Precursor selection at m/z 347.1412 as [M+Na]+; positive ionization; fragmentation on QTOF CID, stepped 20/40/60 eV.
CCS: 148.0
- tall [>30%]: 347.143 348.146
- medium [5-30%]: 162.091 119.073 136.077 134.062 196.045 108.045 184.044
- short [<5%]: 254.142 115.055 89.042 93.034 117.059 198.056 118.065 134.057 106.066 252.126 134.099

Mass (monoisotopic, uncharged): 324.1508. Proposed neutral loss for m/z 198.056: C9H11NO. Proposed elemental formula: C16H24N2O3S. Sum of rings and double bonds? 6. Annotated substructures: amide, tertiary amine, benzene ring, piperidine. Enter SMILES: CN(C)C(=O)c1cccc(CN2CCCC(S(C)(=O)=O)C2)c1.
